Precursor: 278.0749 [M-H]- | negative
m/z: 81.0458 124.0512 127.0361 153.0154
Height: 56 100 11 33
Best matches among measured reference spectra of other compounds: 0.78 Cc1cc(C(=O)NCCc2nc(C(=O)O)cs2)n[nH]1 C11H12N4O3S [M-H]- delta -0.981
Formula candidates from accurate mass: C13H11F2N3O2 (+0.9 ppm), C8H12ClF2N7 (+3.9 ppm), C9H18N3O3PS (+5.5 ppm); 30 CHNOPSFCl formulas within 10 ppm
Chemical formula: C13H11F2N3O2
If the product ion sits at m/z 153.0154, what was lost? C5H7N3O
Exam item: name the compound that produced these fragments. 2-(3,4-difluorophenyl)-N-(6-methyl-2-oxo-1,2-dihydropyrimidin-4-yl)acetamide
SMILES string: Cc1cc(NC(=O)Cc2ccc(F)c(F)c2)nc(=O)[nH]1
MS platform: Bruker timsTOF Pro 2
Collision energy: 40 eV
CCS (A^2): 163.6
